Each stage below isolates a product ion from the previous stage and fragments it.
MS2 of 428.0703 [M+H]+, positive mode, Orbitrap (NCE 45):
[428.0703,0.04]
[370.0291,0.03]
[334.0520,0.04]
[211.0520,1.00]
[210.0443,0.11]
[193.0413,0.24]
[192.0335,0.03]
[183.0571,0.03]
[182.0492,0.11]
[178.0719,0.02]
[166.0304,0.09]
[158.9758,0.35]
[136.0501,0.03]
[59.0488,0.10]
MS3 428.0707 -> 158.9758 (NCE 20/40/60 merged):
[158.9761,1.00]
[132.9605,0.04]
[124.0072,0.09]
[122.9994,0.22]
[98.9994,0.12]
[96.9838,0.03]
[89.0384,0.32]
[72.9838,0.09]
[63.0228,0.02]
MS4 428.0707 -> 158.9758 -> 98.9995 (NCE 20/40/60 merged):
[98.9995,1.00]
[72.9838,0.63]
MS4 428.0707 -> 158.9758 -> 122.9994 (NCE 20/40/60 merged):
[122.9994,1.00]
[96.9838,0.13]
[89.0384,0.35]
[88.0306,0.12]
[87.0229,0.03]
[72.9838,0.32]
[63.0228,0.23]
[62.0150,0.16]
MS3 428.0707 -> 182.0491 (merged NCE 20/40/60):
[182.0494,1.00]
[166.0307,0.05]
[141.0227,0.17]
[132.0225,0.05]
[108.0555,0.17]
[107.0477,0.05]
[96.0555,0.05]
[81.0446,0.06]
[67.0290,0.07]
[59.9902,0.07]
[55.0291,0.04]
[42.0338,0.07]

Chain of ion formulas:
C17H20Cl2N5O2S+ -(C10H15N5O2S)-> C7H5Cl2+ -(C2HCl)-> C5H4Cl+
C17H20Cl2N5O2S+ -(C10H15N5O2S)-> C7H5Cl2+ -(ClH)-> C7H4Cl+
C17H20Cl2N5O2S+ -(C11H12Cl2O2)-> C6H8N5S+
formula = C17H19Cl2N5O2S
smiles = COCCn1c(SCc2ccc(Cl)cc2Cl)nnc1-c1cn(C)nc1OC
